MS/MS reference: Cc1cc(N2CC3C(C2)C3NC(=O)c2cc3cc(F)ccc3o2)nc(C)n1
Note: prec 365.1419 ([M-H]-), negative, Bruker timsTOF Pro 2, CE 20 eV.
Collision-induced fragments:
230.0608 999
135.0246 724
331.1060 39
Ion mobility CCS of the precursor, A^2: 212.4
